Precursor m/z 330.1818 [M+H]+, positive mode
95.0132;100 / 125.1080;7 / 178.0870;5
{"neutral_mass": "329.1739", "formula": "C18H23N3O3", "fragments": "178.0870 C10H12NO2+, 125.1080 C7H13N2+, 95.0132 C5H3O2+", "smiles": "O=C(c1ccoc1)N1CCC(c2nc(C3CCCCC3)no2)CC1", "instrument": "Bruker timsTOF Pro 2", "collision_energy": "40 eV", "ccs": "183.0"}
